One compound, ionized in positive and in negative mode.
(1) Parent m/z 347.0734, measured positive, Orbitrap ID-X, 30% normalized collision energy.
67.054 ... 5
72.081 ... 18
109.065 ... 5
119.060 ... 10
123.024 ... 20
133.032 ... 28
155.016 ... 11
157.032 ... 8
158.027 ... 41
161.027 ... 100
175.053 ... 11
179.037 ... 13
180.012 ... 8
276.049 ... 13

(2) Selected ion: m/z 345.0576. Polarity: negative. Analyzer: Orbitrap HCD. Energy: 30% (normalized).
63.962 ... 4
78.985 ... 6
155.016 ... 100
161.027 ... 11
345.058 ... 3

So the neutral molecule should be 346.0661 from 347.0734 as [M+H]+, 346.0649 from 345.0576 as [M-H]-.
{"formula": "C13H18N2O5S2", "fragments": "from the [M-H]- precursor, 161.027 C6H9O3S-; 78.985 CH3O2S-; 63.962 O2S-", "smiles": "Cc1ccc(S(=O)(=O)NNC(=O)CC2CCS(=O)(=O)C2)cc1"}
